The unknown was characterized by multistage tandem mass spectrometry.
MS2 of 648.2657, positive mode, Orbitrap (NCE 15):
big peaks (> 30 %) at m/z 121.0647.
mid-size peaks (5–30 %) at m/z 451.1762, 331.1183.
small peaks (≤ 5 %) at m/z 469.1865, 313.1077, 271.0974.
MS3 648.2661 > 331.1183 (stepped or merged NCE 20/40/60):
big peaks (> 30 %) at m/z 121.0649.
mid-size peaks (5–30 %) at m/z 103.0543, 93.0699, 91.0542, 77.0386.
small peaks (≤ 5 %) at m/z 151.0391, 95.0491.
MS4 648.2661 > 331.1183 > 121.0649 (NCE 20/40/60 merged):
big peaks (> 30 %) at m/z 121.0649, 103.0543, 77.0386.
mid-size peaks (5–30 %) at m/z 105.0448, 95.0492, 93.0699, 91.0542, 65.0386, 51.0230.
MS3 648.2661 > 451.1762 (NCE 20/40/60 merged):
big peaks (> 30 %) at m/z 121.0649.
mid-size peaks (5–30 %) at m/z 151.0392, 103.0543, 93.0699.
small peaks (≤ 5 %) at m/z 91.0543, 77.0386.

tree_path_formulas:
C32H42NO13+ -(C14H23NO7)-> C18H19O6+ -(C10H10O5)-> C8H9O+
C32H42NO13+ -(C6H15NO6)-> C26H27O7+
adduct: [M+NH4]+
formula: C32H38O13
np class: Terpenoids; Monoterpenoids
smiles: CC=C1C(OC2OC(CO)C(O)C(O)C2O)OC=C(C(=O)OCCc2ccc(O)cc2)C1CC(=O)OCCc1ccc(O)cc1
